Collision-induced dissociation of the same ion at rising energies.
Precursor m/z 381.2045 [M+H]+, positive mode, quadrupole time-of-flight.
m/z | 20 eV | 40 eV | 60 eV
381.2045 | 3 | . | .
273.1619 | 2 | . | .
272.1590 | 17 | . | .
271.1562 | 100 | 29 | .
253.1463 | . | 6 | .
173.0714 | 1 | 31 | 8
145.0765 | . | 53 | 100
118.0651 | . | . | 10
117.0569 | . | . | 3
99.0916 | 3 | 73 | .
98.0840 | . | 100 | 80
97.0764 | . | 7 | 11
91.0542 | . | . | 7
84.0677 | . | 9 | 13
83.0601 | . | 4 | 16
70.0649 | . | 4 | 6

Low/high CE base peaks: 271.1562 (C15H19N4O+) / 145.0765 (C9H9N2+).
fragments: 271.1562 C15H19N4O+; 173.0714 C10H9N2O+; 145.0765 C9H9N2+; 99.0916 C5H11N2+; 98.0840 C5H10N2+; 97.0764 C5H9N2+; 84.0677 C4H8N2+; 83.0601 C4H7N2+
formula: C20H24N6O2
name: 1-[3-(3-cyclopropyl-1,2,4-oxadiazol-5-yl)-4-methylpiperazin-1-yl]-2-(1-methyl-1H-indazol-3-yl)ethan-1-one
smiles: c1ccc2c(CC(=O)N3CCN(C)C(c4nc(C5CC5)no4)C3)nn(C)c2c1
